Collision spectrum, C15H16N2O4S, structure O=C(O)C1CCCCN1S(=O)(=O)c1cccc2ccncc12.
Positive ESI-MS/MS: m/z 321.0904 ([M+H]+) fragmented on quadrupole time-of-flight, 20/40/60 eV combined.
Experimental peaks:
# Dominant (above 30% of base peak)
129.0577 [C9H7N+] 321.0910 [C15H17N2O4S+]
# Intermediate (5-30%)
128.0502 [C9H6N+] 275.0852 [C14H15N2O2S+]
# Minor (below 5%)
84.0818 [C5H10N+] 102.0469 146.0609 192.0116 [C9H6NO2S+] 194.0276 [C9H8NO2S+] 210.0230
Collision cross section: 168.7
